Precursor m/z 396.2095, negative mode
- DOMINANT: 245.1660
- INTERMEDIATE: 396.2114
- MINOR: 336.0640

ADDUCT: [M-H]-
FORMULA: C23H28FN3O2
GROUPS: amide; urea; benzene ring; piperidine; aryl fluoride
SMILES: Cc1ccc(CNC(=O)C2(C)CCN(C(=O)Nc3ccc(C)c(F)c3)CC2)cc1
NAME: N1-(3-FLUORO-4-METHYLPHENYL)-4-METHYL-N4-[(4-METHYLPHENYL)METHYL]PIPERIDINE-1,4-DICARBOXAMIDE
INSTRUMENT: Orbitrap ID-X
COLLISION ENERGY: NCE 15%
